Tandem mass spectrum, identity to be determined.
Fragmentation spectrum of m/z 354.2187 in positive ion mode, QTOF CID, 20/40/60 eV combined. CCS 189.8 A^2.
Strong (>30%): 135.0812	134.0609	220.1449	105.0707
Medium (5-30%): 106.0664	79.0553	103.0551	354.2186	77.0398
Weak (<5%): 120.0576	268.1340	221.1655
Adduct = [M+H]+
Formula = C21H27N3O2
Smiles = COc1ccccc1C(C)N1CCN(C(=O)c2cc[nH]c2C2CC2)CC1
